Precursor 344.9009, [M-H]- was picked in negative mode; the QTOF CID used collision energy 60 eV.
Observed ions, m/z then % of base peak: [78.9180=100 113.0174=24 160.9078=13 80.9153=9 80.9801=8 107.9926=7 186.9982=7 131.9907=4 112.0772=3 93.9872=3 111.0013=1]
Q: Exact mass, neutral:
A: 345.9081
Q: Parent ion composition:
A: C10H6BrN2O3S2-
Q: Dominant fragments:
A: 160.9078 C4H2BrS-, 113.0174 C4H5N2S-, 107.9926 C5H2NS-, 80.9801 C4HS-, 78.9180 Br-
Q: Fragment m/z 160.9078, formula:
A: C4H2BrS-
Q: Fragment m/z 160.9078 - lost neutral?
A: C6H4N2O3S
Q: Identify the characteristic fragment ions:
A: 78.9180 = bromide
Q: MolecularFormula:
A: C10H7BrN2O3S2
Q: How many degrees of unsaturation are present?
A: 8
Q: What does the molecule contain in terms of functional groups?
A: carboxylic acid; amide; thiophene; thiazole; aryl bromide
Q: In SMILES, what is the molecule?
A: O=C(O)c1csc(CNC(=O)c2ccc(Br)s2)n1
Q: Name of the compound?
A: 2-{[(5-bromothiophen-2-yl)formamido]methyl}-1,3-thiazole-4-carboxylic acid
